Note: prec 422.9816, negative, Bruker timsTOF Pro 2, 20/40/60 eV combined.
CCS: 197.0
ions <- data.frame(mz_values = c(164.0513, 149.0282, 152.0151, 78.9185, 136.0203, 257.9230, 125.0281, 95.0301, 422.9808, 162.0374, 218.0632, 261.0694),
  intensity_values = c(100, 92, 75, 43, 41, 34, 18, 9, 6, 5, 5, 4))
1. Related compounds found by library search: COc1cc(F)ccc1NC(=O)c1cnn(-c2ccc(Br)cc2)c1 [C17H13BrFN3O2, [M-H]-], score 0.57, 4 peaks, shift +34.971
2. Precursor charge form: [M-H]-
3. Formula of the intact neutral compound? C17H14BrFN2O3S
4. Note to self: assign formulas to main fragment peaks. 164.0513 C9H7FNO-, 152.0151 C7H3FNO2-, 78.9185 Br-
5. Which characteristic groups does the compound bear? amide; benzene ring; thiophene; aryl fluoride; aryl bromide; alkyne
6. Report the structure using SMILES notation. C#CCOc1cc(F)ccc1NC(=O)C(C)NC(=O)c1ccc(Br)s1
